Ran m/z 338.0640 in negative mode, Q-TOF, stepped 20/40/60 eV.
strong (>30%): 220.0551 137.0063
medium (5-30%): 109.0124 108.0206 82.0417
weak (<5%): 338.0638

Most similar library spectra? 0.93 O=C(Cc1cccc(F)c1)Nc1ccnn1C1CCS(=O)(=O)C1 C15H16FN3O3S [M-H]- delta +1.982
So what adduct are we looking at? [M-H]-
Formula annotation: C14H17N3O3S2
RDB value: 8
Functional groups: amide, sulfone, thiophene, pyrazole
Can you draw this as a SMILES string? Cc1ccc(CC(=O)Nc2ccnn2C2CCS(=O)(=O)C2)s1
